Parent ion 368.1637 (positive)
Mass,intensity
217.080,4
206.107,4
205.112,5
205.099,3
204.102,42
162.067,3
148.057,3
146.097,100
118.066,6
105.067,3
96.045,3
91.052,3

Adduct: [M+Na]+
Candidate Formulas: C13H30ClFN3O2P (-1.0 ppm), C20H24FNO3 (+1.3 ppm), C17H29Cl2N3 (+1.8 ppm); 43 CHNOPSFCl formulas within 10 ppm
Formula: C20H24FNO3
Smiles: Cc1cc(C)cc(OCC(=O)NCC(CO)Cc2ccc(F)cc2)c1
Instrument: Bruker timsTOF Pro 2
Collision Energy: 40 eV
Ccs: 189.6
